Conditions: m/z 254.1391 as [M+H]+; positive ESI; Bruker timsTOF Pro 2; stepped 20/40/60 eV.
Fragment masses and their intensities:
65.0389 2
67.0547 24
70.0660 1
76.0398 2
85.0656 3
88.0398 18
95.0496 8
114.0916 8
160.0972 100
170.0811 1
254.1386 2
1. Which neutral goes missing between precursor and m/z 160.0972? C6H6O
2. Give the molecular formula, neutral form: C13H19NO4
3. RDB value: 5
4. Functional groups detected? carboxylic acid; amide
5. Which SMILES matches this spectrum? O=C(O)CN(C(=O)C1CC=CC1)C1CCOCC1
6. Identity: 2-[1-(cyclopent-3-en-1-yl)-N-(oxan-4-yl)formamido]acetic acid
